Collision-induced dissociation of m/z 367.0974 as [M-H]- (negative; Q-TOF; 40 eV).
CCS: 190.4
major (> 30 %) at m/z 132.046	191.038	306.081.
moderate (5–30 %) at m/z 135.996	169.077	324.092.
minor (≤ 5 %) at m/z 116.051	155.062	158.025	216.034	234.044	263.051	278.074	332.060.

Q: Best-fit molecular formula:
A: C19H17ClN4O2
Q: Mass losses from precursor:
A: CHNO (isocyanic acid) to 324.092
Q: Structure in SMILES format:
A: Cc1c(C(=O)Nc2ccccc2CC(N)=O)n[nH]c1-c1ccc(Cl)cc1
